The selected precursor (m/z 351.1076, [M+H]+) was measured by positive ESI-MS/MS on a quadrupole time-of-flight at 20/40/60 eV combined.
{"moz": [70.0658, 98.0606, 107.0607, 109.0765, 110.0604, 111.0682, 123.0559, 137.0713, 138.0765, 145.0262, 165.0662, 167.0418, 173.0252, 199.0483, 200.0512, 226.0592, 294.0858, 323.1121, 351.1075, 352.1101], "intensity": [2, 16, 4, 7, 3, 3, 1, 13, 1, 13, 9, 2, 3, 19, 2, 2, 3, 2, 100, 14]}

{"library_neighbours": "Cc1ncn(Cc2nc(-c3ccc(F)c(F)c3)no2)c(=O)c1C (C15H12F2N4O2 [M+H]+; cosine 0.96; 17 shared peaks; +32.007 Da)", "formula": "C16H13F3N4O2", "name": "5,6-dimethyl-3-({3-[3-(trifluoromethyl)phenyl]-1,2,4-oxadiazol-5-yl}methyl)-3,4-dihydropyrimidin-4-one", "smiles": "Cc1ncn(Cc2nc(-c3cccc(C(F)(F)F)c3)no2)c(=O)c1C"}
